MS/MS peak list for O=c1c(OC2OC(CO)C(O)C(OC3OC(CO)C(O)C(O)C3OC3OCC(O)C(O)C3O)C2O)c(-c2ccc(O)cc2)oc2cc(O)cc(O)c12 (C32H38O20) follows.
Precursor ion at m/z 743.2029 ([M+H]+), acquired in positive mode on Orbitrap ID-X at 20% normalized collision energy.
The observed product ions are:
High [>30%]	287.055
Mid [5-30%]	145.049
Low [<5%]	127.039 115.039 85.028
